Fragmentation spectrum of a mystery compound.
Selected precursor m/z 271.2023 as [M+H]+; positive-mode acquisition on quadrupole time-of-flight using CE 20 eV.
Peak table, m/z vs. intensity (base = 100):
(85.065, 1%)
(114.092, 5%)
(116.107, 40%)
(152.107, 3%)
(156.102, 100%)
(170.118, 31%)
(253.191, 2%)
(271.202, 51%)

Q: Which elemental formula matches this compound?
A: C14H26N2O3
Q: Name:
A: N-[3-(2,2-dimethylmorpholin-4-yl)-3-oxopropyl]-2,2-dimethylpropanamide
Q: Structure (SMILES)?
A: CC1(C)CN(C(=O)CCNC(=O)C(C)(C)C)CCO1
